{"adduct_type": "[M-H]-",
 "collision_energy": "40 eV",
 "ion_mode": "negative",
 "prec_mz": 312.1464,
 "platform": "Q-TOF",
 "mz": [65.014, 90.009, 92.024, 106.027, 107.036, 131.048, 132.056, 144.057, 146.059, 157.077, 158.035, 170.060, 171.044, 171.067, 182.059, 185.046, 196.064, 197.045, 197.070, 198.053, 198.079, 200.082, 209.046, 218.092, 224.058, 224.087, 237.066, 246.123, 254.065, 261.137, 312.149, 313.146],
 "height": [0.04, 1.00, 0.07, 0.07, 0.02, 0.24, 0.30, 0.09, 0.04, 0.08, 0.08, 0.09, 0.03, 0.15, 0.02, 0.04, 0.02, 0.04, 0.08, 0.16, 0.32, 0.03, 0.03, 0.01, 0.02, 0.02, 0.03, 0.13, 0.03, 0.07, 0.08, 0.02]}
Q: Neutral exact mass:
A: 313.1539
Q: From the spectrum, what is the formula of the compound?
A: C16H19N5O2
Q: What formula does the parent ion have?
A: C16H18N5O2-
Q: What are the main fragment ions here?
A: 261.137 C13H17N4O2-; 198.079 C10H8N5-; 197.045 C10H5N4O-; 171.067 C9H7N4-; 170.060 C11H8NO-; 146.059 C9H8NO-; 92.024 C4H2N3-; 90.009 C4N3-
Q: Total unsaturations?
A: 10
Q: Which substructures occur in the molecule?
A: amide; nitrile; benzene ring; pyrazole
Q: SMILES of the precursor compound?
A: CCOC(CC)C(=O)Nc1ccc(-n2ncc(C#N)c2N)cc1
